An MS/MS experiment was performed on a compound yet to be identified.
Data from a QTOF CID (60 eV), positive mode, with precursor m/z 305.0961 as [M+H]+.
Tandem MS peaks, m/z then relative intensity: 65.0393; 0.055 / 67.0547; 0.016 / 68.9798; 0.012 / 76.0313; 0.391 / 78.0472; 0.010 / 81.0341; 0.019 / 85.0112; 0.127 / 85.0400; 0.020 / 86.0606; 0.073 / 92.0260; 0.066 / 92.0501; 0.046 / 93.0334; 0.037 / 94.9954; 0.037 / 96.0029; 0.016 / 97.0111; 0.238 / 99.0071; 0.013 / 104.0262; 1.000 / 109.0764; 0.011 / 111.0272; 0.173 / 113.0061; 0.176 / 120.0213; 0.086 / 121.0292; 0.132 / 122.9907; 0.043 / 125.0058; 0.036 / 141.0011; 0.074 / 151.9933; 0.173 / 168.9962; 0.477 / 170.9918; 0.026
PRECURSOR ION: C15H17N2O3S+
FORMULA: C15H16N2O3S
RDBE: 9
GROUPS: amide; sulfone; benzene ring; pyridine
NAME: 2-(ethanesulfonyl)-N-(6-methylpyridin-2-yl)benzamide
SMILES: CCS(=O)(=O)c1ccccc1C(=O)Nc1cccc(C)n1
